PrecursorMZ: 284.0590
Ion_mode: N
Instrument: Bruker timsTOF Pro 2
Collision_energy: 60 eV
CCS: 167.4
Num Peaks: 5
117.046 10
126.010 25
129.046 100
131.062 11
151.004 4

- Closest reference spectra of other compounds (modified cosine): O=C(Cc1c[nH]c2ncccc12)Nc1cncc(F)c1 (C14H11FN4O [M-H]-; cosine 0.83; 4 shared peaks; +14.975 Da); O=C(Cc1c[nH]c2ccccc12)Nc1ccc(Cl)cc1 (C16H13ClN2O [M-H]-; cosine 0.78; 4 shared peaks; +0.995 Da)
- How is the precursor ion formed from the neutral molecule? [M-H]-
- what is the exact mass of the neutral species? 285.0669
- Assigned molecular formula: C15H12ClN3O
- Putative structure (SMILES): O=C(Cc1c[nH]c2ncccc12)Nc1cccc(Cl)c1
